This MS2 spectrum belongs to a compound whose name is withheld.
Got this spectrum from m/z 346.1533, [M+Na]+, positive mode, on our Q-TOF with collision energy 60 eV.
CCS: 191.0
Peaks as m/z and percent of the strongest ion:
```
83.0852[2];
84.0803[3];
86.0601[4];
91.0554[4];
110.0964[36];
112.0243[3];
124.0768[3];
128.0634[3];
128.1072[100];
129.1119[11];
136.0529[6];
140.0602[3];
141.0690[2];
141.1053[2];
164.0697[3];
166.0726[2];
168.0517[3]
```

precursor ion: C19H21N3NaO2+
fragments: 136.0529 C6H6N3O+, 128.1072 C7H14NO+, 110.0964 C7H12N+
formula: C19H21N3O2
groups: alcohol, tertiary amine, benzene ring, pyrrolidine
smiles: C1(O)CN(C(C)c2nnc(-c3ccc4ccccc4c3)o2)CC1C
